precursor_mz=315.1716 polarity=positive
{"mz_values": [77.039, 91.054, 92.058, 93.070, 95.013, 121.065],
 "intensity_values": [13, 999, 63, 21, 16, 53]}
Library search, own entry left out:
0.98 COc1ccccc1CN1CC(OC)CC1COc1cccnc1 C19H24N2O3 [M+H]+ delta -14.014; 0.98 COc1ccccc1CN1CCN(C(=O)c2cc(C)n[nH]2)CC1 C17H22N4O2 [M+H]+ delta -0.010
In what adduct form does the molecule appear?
[M+H]+
Candidate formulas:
C17H27ClO3 (-1.7 ppm), C18H22N2O3 (+4.1 ppm), C15H23F5O (-8.2 ppm); 36 CHNOPSFCl formulas within 10 ppm
Q: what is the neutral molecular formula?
C18H22N2O3
Are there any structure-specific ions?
91.054 = benzyl/tropylium
Resolved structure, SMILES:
COc1ccccc1CNC1CCN(C(=O)c2ccco2)CC1
Instrument:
Bruker timsTOF Pro 2
Collision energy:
60 eV
